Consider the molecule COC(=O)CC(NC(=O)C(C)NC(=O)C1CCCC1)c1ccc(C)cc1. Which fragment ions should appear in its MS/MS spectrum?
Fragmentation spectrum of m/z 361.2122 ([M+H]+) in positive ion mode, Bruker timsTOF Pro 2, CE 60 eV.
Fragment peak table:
m/z: 145.065,135.081,120.081,119.049,117.070,115.055,107.086,105.070,91.055,79.054,69.070
RelativeIntensity: 4,100,3,8,4,3,4,10,23,3,9
assignment: C10H9O+,C9H11O+,C8H10N+,-,C9H9+,C9H7+,C8H11+,C8H9+,C7H7+,C6H7+,C5H9+
